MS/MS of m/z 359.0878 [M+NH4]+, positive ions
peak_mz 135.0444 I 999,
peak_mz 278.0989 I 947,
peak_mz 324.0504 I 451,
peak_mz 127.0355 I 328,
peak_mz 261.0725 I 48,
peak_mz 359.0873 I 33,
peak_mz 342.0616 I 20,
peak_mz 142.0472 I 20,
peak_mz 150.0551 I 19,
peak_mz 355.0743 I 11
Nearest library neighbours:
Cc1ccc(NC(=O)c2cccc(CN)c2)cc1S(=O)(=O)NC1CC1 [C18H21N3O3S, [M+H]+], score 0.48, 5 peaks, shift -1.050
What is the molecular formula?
C15H13F2NO4S
Write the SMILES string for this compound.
O=C(O)c1cccc(CNS(=O)(=O)Cc2c(F)cccc2F)c1
Title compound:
3-{[(2,6-difluorophenyl)methanesulfonamido]methyl}benzoic acid
Instrument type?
Bruker timsTOF Pro 2
Which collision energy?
20 eV
Collision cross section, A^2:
245.8
